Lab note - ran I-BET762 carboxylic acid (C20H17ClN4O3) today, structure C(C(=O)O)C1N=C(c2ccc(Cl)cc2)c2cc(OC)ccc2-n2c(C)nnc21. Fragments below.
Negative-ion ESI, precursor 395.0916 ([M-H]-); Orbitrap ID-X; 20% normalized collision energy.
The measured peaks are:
82.040 10 C3H4N3-
107.036 15
351.100 100 C19H16ClN4O-
365.079 3 C19H14ClN4O2-
383.091 4 C19H16ClN4O3-
